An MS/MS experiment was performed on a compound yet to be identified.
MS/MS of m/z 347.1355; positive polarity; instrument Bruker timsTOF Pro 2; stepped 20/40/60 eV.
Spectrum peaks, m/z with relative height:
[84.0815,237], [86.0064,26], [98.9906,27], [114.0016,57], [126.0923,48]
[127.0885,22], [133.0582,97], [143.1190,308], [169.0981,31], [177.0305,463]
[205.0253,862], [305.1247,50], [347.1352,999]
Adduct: [M+H]+
Formula: C14H20F2N4O2S
Smiles: CC(=O)NC1CCCN(C(=O)Cc2csc(NCC(F)F)n2)C1
Name: N-[1-(2-{2-[(2,2-difluoroethyl)amino]-1,3-thiazol-4-yl}acetyl)piperidin-3-yl]acetamide
